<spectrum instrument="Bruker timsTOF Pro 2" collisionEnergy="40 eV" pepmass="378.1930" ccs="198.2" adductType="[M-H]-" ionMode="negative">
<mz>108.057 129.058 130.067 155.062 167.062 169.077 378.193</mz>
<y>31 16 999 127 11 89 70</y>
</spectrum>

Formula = C21H25N5O2
Fragments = 169.077 C11H9N2-, 155.062 C10H7N2-, 130.067 C9H8N-, 108.057 C5H6N3-
Smiles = COC1CC(CNC(=O)c2c(C)[nH]c3ccccc23)N(c2cc(C)ncn2)C1
